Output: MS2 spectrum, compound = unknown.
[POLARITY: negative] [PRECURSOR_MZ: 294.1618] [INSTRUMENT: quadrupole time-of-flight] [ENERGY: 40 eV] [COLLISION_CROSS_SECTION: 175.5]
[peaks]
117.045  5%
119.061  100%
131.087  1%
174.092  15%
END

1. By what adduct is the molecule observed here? [M-H]-
2. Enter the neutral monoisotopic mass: 295.1685
3. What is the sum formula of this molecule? C18H21N3O
4. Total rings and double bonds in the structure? 10
5. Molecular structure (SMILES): Cc1ccc(C2CC2)c(C(=O)NC2CCCc3cn[nH]c32)c1
